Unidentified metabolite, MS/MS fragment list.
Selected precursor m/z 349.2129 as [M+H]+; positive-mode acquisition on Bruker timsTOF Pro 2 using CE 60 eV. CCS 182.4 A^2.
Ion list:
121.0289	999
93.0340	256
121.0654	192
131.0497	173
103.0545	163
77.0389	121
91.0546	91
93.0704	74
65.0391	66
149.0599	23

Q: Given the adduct [M+H]+, what is the neutral mass? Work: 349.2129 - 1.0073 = 348.2056 Da.
Formula: C19H28N2O4, +2.1 ppm, RDBE 7 (one of 31 candidates at 10 ppm).
With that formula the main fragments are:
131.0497 C9H7O+, loss of C10H22N2O3
121.0654 C8H9O+, loss of C11H20N2O3
121.0289 C7H5O2+, loss of C12H24N2O2
103.0545 C8H7+, loss of C11H22N2O4
93.0340 C6H5O+, loss of C13H24N2O3
91.0546 C7H7+, loss of C12H22N2O4
77.0389 C6H5+, loss of C13H24N2O4; phenyl
Matched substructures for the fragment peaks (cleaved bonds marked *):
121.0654 *c1ccccc1OCC
93.0340 *Oc1ccccc1*
77.0389 *c1ccccc1*
The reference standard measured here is {[1-(propan-2-yl)piperidin-4-yl]carbamoyl}methyl 2-ethoxybenzoate, C19H28N2O4, CCOc1ccccc1C(=O)OCC(=O)NC1CCN(C(C)C)CC1.
